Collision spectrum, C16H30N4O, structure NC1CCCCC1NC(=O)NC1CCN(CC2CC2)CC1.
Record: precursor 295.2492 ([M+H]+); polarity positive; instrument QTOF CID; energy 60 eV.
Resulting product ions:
77.040 14 C6H5+
79.055 39 C6H7+
81.070 72 C6H9+
84.081 43 C5H10N+
98.097 100 C6H12N+
127.087 40 C6H11N2O+
136.114 16 C9H14N+
139.086 15 C7H11N2O+
